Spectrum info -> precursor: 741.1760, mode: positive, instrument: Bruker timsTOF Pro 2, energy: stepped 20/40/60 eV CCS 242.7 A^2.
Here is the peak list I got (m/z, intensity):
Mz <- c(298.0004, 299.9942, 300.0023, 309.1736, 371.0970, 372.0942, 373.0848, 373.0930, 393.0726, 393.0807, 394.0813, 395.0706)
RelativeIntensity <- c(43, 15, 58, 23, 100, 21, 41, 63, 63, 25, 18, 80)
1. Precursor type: [2M+H]+
2. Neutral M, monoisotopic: 370.0851
3. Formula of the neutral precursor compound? C17H20Cl2N2O3
